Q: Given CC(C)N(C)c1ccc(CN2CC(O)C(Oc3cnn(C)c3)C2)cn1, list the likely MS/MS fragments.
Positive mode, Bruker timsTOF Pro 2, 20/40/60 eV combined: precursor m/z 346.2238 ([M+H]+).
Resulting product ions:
strong (>30%): 121.0767 [C7H9N2+] 123.0921 [C7H11N2+] 346.2247 [C18H28N5O2+]
medium (5-30%): 82.0659 [C5H8N+] 92.0501 [C6H6N+] 107.0608 [C6H7N2+] 109.0765 [C6H9N2+] 150.1033 [C8H12N3+] 163.1234 [C10H15N2+] 165.1393 [C10H17N2+] 304.1780 [C15H22N5O2+]
weak (<5%): 190.1345 [C11H16N3+]
